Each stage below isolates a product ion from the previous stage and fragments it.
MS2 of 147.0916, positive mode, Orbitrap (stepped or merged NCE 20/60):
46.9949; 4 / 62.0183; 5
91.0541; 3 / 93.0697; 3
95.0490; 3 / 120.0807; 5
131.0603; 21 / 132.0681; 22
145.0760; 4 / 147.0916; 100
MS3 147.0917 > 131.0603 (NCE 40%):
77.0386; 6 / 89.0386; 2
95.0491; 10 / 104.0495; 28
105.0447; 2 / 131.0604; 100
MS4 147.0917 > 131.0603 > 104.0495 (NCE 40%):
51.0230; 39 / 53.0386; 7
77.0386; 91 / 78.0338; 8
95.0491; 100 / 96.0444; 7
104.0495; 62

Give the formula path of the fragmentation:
C9H11N2+ -(CH4)-> C8H7N2+ -(CHN)-> C7H6N+
adduct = [M+H]+
formula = C9H10N2
class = Organoheterocyclic compounds > Benzimidazoles
smiles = Cc1cc2nc[nH]c2cc1C
name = 5,6-Dimethylbenzimidazole
